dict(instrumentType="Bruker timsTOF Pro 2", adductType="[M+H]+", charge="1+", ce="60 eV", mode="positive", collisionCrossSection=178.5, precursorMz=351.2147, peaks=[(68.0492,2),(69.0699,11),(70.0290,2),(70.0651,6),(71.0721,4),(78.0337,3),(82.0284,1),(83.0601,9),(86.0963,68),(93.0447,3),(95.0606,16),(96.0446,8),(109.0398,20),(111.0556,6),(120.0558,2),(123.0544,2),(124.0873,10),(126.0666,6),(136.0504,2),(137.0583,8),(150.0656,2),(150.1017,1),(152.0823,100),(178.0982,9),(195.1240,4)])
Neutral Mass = 350.2066
Precursor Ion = C16H27N6O3+
Fragments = 152.0823 C7H10N3O+; 109.0398 C5H5N2O+; 95.0606 C5H7N2+; 86.0963 C5H12N+; 69.0699 C5H9+
Formula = C16H26N6O3
Rdbe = 7
Groups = amide; methoxy; aniline nitrogen; urea; piperazine; pyrimidine
Smiles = COc1ccnc(N2CCN(C(=O)C(NC(N)=O)C(C)(C)C)CC2)n1
